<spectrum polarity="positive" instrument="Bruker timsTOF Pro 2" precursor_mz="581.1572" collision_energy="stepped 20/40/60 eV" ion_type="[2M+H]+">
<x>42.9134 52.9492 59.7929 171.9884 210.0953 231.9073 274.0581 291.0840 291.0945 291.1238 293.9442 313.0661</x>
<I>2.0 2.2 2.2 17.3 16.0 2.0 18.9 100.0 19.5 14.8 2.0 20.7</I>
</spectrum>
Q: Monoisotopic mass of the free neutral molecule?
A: 290.0759
Q: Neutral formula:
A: C11H18N2O3S2
Q: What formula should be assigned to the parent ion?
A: C22H37N4O6S4+
Q: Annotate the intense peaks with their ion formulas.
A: 274.0581 C11H16NO3S2+, 210.0953 C11H16NOS+, 171.9884 C6H6NOS2+
Q: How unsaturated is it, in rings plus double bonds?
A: 4
Q: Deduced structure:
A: CC(C)CC(=O)NCCc1ccc(S(N)(=O)=O)s1
